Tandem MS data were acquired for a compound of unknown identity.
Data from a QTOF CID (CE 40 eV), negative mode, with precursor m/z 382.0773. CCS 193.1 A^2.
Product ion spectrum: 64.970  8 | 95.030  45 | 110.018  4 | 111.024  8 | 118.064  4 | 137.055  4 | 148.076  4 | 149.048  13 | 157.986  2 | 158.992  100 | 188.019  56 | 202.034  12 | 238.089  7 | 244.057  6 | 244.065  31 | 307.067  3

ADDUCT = [M-H]-
NEUTRAL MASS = 383.0839
PRECURSOR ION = C17H17FNO6S-
FRAGMENTS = 188.019 C7H7FNO2S-; 158.992 C6H4FO2S-; 95.030 C6H4F-
FORMULA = C17H18FNO6S
RDBE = 9
GROUPS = carboxylic acid; methoxy; sulfonamide; benzene ring; aryl fluoride
SMILES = COc1ccc(CN(C)S(=O)(=O)c2ccc(F)c(C(=O)O)c2)cc1OC
